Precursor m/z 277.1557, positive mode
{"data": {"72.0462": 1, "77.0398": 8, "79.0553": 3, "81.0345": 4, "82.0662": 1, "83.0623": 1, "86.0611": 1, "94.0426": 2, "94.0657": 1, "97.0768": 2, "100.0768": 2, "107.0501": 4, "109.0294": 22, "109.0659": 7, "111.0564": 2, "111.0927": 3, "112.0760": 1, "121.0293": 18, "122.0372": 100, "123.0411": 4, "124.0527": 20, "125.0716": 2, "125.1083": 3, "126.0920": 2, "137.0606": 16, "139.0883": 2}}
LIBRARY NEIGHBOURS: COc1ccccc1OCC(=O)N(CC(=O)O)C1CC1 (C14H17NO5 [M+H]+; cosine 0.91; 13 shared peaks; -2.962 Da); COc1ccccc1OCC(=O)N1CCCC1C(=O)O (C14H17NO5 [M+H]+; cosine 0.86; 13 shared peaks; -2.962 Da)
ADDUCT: [M+H]+
CANDIDATE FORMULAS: C15H20N2O3 (+3.7 ppm), C10H21ClN6O (+6.8 ppm), C8H17FN8O2 (+9.3 ppm); 14 CHNOPSFCl formulas within 10 ppm
FORMULA: C15H20N2O3
SMILES: CCN(CC(C)C#N)C(=O)COc1ccccc1OC
INSTRUMENT: Bruker timsTOF Pro 2
COLLISION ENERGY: 40 eV
CCS: 162.8
